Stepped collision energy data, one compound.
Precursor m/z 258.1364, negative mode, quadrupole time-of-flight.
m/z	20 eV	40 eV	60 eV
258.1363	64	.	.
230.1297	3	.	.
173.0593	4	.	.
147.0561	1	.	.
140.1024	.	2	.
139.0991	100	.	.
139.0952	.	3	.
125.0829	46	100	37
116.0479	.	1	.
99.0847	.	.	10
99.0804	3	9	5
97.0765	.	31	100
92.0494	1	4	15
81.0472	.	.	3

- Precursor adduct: [M-H]-
- Give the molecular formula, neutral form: C13H17N5O
- Any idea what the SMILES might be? CC(C)(C)c1nnnn1CC(=O)Nc1ccccc1
